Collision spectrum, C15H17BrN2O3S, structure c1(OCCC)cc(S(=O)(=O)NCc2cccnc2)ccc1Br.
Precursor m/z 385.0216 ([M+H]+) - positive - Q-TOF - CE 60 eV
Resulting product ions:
picco 79.041: 73 C5H5N+
picco 80.049: 23 C5H6N+
picco 92.026: 2
picco 92.050: 11 C6H6N+
picco 93.057: 6
picco 107.060: 100 C6H7N2+
picco 173.948: 2
Ion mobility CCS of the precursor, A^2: 187.6
